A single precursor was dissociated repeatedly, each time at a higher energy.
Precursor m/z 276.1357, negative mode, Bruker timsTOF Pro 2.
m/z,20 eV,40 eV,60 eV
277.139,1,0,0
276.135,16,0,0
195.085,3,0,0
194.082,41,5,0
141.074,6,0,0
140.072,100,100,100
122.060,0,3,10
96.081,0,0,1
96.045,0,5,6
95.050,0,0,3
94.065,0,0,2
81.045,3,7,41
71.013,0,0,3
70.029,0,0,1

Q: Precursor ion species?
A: [M-H]-
Q: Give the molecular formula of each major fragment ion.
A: 194.082 C10H12NO3-; 140.072 C7H10NO2-; 81.045 C4H5N2-
Q: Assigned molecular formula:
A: C14H19N3O3
Q: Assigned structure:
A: Cc1cnn(CCC(=O)N2C3CCC2C(C(=O)O)C3)c1
